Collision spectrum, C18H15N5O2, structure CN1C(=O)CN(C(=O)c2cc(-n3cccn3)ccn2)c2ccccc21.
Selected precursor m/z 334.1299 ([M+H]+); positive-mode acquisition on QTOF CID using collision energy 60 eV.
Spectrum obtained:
69.0451:29 75.0107:6 76.0186:80 90.0341:10 117.0452:22 133.0766:9 144.0562:100 147.0561:4
CCS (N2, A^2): 175.3
